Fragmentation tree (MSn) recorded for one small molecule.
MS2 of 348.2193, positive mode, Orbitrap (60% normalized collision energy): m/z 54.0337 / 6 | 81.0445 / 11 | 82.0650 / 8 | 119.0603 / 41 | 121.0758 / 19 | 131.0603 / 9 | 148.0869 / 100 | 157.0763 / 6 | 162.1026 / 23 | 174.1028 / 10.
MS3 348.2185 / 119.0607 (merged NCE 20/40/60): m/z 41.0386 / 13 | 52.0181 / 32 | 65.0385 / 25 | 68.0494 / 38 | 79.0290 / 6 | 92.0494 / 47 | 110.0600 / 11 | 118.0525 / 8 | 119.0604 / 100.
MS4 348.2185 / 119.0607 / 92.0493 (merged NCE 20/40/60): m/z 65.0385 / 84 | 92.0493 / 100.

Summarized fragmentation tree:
C21H26N5+, minus C14H19N3 gives C7H7N2+, minus CHN gives C6H6N+
1. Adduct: [M+H]+
2. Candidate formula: C21H25N5
3. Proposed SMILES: CC(C)(C)c1nc2ccccc2n1C1CN(c2ccnc(C3CC3)n2)C1
